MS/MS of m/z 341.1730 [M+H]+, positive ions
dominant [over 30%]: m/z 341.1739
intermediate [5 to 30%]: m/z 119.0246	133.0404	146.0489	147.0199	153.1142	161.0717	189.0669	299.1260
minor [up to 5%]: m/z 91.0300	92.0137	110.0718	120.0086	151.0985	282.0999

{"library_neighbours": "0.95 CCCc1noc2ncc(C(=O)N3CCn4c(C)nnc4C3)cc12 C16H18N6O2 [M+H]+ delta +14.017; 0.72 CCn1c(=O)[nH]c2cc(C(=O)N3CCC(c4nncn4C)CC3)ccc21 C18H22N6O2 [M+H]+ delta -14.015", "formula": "C17H20N6O2", "neutral_losses": "C3H6 (propene) to 299.1260", "smiles": "CCCc1noc2ncc(C(=O)N3CCn4c(CC)nnc4C3)cc12", "name": "5-{3-ethyl-5H,6H,7H,8H-[1,2,4]triazolo[4,3-a]pyrazine-7-carbonyl}-3-propyl-[1,2]oxazolo[5,4-b]pyridine", "instrument": "Bruker timsTOF Pro 2", "collision_energy": "20/40/60 eV combined", "ccs": "192.2"}
